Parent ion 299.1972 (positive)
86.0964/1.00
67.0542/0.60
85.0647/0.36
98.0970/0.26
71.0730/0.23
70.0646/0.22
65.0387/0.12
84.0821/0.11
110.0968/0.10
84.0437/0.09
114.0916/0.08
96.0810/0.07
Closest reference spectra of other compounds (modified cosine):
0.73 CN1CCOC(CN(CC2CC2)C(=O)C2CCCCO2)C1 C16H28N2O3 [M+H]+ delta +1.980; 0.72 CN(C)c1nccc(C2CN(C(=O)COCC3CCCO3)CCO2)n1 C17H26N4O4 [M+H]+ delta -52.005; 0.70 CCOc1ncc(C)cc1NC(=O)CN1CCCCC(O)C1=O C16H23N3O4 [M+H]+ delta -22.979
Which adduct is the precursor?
[M+H]+
Anyone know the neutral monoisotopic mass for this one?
298.1893
Proposed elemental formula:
C15H26N2O4
Proposed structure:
CC1C(=O)N(C)C(C)C(C)N1C(=O)COCC1CCCO1
Which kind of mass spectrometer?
Bruker timsTOF Pro 2
Collision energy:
60 eV
CCS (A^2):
171.9
